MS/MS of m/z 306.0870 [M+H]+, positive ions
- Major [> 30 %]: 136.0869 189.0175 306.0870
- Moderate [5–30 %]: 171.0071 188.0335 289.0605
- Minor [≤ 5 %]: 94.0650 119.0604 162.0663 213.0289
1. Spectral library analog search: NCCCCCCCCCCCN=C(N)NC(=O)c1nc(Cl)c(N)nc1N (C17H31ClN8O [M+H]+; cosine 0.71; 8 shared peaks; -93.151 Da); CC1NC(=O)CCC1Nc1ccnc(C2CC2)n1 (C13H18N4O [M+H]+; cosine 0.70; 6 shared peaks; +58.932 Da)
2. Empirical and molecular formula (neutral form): C12H12ClN7O
3. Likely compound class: Diazines / Pyrazines
4. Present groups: aniline nitrogen, guanidine, benzene ring, aryl chloride
5. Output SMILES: NC(=NC(=O)c1nc(Cl)c(N)nc1N)Nc1ccccc1
6. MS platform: Orbitrap ID-X
7. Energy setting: 20% (normalized)
